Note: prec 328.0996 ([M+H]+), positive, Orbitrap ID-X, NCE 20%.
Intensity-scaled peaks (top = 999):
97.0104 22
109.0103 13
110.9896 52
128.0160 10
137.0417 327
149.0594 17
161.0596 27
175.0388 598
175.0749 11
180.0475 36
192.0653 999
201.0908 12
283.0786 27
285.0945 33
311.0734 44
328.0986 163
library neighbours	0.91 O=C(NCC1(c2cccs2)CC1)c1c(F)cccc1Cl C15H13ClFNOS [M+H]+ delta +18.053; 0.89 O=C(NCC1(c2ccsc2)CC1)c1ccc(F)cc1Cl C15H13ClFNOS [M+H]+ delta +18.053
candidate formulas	C8H15F2N7O3S (-0.6 ppm), C12H18N5O2PS (+1.3 ppm), C18H17NO3S (-1.8 ppm), C11H17N7OS2 (-3.9 ppm), C9H16F2N5O4P (+4.7 ppm); 33 CHNOPSFCl formulas within 5 ppm
formula	C18H17NO3S
fragments	311.0734 C18H15O3S+; 192.0653 C10H10NO3+; 180.0475 C9H10NOS+; 175.0388 C10H7O3+; 137.0417 C8H9S+
smiles	COc1cccc2cc(C(=O)NCC3(c4ccsc4)CC3)oc12
